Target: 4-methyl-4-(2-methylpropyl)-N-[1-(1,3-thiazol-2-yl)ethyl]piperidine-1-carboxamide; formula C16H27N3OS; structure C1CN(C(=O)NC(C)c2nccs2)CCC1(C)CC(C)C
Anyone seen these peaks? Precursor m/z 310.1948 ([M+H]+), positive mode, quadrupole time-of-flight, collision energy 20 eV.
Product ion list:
112.0223, 23 = C5H6NS+
155.0281, 76 = C6H7N2OS+
156.1755, 100 = C10H22N+
157.0242, 3
182.1546, 12 = C11H20NO+
199.1808, 3 = C11H23N2O+
310.1950, 23 = C16H28N3OS+
